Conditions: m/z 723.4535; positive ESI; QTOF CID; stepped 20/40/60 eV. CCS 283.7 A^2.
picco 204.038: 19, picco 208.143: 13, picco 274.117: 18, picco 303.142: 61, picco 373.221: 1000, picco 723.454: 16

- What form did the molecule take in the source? [2M+Na]+
- Uncharged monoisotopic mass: 350.2318
- What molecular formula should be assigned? C18H30N4O3
- RDBE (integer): 6
- Functional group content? amide; urea
- Report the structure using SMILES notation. CCC(CC)c1cc(C(=O)NCCNC(=O)NC2CCCCC2)on1
